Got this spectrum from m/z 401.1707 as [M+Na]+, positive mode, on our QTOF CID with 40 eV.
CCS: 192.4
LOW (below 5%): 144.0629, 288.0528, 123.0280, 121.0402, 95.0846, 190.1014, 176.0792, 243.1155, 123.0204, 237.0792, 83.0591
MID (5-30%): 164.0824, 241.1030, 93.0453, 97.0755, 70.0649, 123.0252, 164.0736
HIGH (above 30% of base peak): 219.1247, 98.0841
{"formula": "C20H22N6O2", "smiles": "Cc1ccc(-c2noc(CN3CCN(C(=O)c4cnc(C)cn4)CC3)n2)cc1"}
